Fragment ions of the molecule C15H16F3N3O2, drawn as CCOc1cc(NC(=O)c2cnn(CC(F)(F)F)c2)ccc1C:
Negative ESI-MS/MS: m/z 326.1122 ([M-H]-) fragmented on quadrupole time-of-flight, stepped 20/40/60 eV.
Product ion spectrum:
tall (>30%): [326.1123 / 109.0212 / 129.0267]
medium (5-30%): [149.0331 / 306.1069 / 89.0146 / 297.0730]
short (<5%): [82.0100]
